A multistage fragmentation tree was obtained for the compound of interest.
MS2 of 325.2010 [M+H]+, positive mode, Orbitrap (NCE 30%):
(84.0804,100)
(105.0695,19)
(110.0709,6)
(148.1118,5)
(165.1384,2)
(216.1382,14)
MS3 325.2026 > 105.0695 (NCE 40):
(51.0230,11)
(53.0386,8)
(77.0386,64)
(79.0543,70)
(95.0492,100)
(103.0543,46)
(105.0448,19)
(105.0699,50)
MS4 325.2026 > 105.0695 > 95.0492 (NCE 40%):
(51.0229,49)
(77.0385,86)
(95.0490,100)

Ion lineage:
C19H25N4O+ -(C11H16N4O)-> C8H9+
Q: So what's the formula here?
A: C19H24N4O
Q: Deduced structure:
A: CC=Cc1cn(C2CN(C(=O)C(C)c3ccccc3)CC2C)nn1
